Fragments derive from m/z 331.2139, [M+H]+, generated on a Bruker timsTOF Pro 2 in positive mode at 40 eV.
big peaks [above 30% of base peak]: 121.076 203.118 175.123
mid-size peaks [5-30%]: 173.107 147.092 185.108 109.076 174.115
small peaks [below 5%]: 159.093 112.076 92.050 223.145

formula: C18H26N4O2
smiles: Cc1ccc(N2CCC(C(=O)N3CC(C)C(C(N)=O)C3)CC2)nc1
